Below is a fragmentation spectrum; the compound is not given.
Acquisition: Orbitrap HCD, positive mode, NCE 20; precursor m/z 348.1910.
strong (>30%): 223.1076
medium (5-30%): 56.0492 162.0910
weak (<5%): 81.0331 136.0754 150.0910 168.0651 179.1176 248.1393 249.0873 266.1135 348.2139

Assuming [M+H]+, subtracting the adduct gives 348.1910 - 1.0073 = 347.1837 Da for the neutral.
Filtering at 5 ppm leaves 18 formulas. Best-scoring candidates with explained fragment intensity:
C12H26N7O3P +0.7 ppm, 98%
C16H27F2N3OS -1.6 ppm, 98%
C11H22FN9O3 +2.2 ppm, 97%
C18H25N3O4 -2.3 ppm, 99%
C11H25N9O2S -4.2 ppm, 99%
Fragment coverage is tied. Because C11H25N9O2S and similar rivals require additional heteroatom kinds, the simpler C18H25N3O4 is chosen (-2.3 ppm; RDBE 8).
Main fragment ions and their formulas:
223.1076 C11H15N2O3+, loss of C7H11NO
162.0910 C10H12NO+, loss of C8H14N2O3
136.0754 C8H10NO+, loss of C10H16N2O3
56.0492 C3H6N+, loss of C15H20N2O4
Annotation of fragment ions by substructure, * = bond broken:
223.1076 *NCC1CN(c2ccc(OC)cc2)C(=O)O1
136.0754 *CN(*)c1ccc(OC)cc1
The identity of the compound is COc1ccc(N2CC(CNC(=O)NC3CCCCC3)OC2=O)cc1, formula C18H25N3O4.
